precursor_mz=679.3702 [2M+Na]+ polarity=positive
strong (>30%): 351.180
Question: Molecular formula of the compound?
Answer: C18H24N4O2
Question: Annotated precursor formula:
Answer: C36H48N8NaO4+
Question: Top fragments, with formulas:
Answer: 351.180 C18H24N4NaO2+
Question: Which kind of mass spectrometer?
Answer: Bruker timsTOF Pro 2
Question: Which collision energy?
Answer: 20 eV
Question: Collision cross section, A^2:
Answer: 273.6
